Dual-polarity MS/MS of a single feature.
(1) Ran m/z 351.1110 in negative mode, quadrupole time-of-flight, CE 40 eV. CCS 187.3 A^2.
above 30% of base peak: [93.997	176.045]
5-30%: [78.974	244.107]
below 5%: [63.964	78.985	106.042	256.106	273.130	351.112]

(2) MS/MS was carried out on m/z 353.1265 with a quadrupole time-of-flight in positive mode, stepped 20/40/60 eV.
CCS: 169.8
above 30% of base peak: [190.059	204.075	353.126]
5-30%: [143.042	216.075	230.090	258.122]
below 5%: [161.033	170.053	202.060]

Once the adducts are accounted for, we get 352.1183 from 351.1110 as [M-H]-, 352.1192 from 353.1265 as [M+H]+.
Molecular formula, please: C13H19F3N4O2S. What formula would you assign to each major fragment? from the [M-H]- precursor, 244.107 C11H13F3N3-, 176.045 C6H5F3N3-, 93.997 CH4NO2S-, 78.974 HNO2S-. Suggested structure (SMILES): Cc1cc(C(F)(F)F)nc(N2CCC(CNS(C)(=O)=O)CC2)n1.
